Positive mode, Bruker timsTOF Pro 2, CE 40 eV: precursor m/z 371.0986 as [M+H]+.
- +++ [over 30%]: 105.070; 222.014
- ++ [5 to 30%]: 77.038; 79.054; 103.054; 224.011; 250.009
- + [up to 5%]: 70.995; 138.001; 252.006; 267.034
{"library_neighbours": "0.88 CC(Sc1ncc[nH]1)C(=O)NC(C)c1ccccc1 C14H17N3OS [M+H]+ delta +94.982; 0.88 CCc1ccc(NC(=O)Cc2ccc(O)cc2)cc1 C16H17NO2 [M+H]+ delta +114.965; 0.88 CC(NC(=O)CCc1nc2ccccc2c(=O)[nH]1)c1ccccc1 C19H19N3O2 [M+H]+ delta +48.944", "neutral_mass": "370.0907", "formula": "C20H19ClN2OS", "fragments": "250.009 C12H9ClNOS+, 222.014 C11H9ClNS+, 105.070 C8H9+", "name": "2-{2-[(3-chlorophenyl)methyl]-1,3-thiazol-4-yl}-N-(1-phenylethyl)acetamide", "smiles": "c1(CC(=O)NC(C)c2ccccc2)csc(Cc2cccc(Cl)c2)n1"}
